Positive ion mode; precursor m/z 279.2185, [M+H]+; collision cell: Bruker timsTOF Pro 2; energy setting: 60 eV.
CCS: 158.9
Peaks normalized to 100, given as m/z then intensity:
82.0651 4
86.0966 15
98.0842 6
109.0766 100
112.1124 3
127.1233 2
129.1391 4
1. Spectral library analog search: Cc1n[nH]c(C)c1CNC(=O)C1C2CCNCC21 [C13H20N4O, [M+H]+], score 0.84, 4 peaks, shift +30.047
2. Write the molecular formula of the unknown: C15H26N4O
3. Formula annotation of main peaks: 129.1391 C7H17N2+, 109.0766 C6H9N2+, 98.0842 C5H10N2+, 86.0966 C5H12N+, 82.0651 C5H8N+
4. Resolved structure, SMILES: CCC1CN(C)CCN1C(=O)CCc1cnn(C)c1C
